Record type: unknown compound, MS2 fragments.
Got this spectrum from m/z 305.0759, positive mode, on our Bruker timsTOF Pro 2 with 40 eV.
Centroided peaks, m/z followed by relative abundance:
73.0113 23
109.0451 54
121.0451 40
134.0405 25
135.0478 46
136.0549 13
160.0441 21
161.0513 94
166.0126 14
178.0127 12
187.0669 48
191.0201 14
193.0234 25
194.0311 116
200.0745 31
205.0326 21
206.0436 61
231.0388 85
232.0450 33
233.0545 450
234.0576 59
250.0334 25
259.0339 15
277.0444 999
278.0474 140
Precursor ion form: [M+H]+. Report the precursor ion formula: C15H14FN2O2S+. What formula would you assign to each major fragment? 277.0444 C13H10FN2O2S+, 233.0545 C12H10FN2S+, 231.0388 C12H8FN2S+, 109.0451 C7H6F+. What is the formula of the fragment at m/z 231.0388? C12H8FN2S+. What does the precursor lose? C2H4 (ethylene) to 277.0444, C3H6O2 (C3H6O2 (methyl acetate or propionic acid)) to 231.0388. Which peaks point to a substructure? 109.0451 = fluorobenzyl. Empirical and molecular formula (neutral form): C15H13FN2O2S. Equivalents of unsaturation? 10. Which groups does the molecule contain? ester; benzene ring; imidazole; thiazole; aryl fluoride. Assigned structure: CCOC(=O)c1sc2nc(-c3ccc(F)cc3)cn2c1C. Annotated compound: ethyl 6-(4-fluorophenyl)-3-methylimidazo[2,1-b][1,3]thiazole-2-carboxylate.
